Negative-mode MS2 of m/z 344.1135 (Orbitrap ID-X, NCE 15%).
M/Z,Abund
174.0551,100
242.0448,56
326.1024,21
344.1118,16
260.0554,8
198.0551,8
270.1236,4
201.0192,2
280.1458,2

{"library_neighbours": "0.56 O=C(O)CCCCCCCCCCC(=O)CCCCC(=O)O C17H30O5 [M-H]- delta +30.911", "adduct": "[M-H]-", "neutral_mass": "345.1212", "formula": "C18H19NO6", "smiles": "CC1=C(C(=O)OCC2CCCO2)C2(O)C(=O)c3ccccc3C2(O)N1"}
